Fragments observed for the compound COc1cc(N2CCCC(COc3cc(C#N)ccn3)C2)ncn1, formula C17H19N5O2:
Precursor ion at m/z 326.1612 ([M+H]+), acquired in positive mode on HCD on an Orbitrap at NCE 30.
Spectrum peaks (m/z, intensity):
add_peak(206.1286, 100.0) / add_peak(152.0816, 51.6) / add_peak(326.1608, 8.4) / add_peak(138.0660, 7.7)
